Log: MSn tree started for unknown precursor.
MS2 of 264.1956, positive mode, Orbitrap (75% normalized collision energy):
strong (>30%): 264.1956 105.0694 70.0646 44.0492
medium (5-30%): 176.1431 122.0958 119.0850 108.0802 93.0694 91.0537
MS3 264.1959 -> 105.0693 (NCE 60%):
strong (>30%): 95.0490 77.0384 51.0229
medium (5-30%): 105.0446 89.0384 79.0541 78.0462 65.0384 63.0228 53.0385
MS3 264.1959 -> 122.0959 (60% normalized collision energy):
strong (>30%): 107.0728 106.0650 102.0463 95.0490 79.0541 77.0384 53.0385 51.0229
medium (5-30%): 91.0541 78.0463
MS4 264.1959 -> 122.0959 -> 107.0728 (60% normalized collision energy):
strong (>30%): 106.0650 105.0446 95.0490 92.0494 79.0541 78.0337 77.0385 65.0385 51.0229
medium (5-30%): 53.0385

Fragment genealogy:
C16H26NO2+ -(C8H17NO2)-> C8H9+
C16H26NO2+ -(C8H14O2)-> C8H12N+ -(CH3)-> C7H9N+
{"adduct": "[M+H]+", "formula": "C16H25NO2", "class": "Organoheterocyclic compounds > Indoles and derivatives", "smiles": "C(C)(C)C1C2OC(=O)C1C1CCC3CN(C)C2C31C", "name": "Dendrobine"}
